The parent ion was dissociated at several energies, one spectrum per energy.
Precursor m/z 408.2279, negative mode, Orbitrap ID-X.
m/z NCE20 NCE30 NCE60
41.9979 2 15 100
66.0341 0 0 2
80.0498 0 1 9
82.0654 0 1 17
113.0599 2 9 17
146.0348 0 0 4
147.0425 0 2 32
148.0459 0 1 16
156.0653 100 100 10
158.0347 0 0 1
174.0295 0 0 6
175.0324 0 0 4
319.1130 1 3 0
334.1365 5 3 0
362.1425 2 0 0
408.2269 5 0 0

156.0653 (C7H10NO3-) rules the low-energy spectrum, and 41.9979 (CNO-) rules the high-energy one.
ADDUCT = [M-H]-
FRAGMENTS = 156.0653 C7H10NO3-, 147.0425 C7H5N3O-, 113.0599 C6H9O2-, 82.0654 C5H8N-, 41.9979 CNO-
FORMULA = C24H31N3O3
SMILES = CCC(C)C(NC(=O)N1CCN(C(c2ccccc2)c2ccccc2)CC1)C(=O)O
NAME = rac-(2S,3R)-2-[(4-benzhydrylpiperazine-1-carbonyl)amino]-3-methyl-pentanoic acid
